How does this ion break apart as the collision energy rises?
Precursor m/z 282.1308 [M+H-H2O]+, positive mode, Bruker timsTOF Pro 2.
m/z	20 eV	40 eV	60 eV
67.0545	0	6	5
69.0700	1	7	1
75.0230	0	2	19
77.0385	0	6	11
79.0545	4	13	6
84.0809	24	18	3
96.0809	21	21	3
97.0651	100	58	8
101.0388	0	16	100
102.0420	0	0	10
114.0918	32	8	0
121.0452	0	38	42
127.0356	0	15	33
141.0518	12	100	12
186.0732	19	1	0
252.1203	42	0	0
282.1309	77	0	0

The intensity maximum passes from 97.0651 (C6H9O+) at low energy to 101.0388 (C8H5+) at high energy.
1. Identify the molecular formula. C15H19F2NO3
2. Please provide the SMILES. O=C(CCc1cc(F)ccc1F)NCC1(O)CCOCC1
